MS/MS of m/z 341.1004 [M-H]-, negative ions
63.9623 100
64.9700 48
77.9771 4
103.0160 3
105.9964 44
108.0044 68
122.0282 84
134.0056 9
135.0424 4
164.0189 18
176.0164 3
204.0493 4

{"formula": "C15H22N2O3S2", "fragments": "122.0282 C3H8NO2S-; 108.0044 C6H4S-; 105.9964 C2H4NO2S-; 64.9700 HO2S-; 63.9623 O2S-", "rdbe": "6", "groups": "amide; sulfonamide; thioether; benzene ring; pyrrolidine", "smiles": "CSc1ccc(C(=O)N2CCC(S(=O)(=O)NC(C)C)C2)cc1", "instrument": "Bruker timsTOF Pro 2", "collision_energy": "60 eV", "ccs": "183.8"}
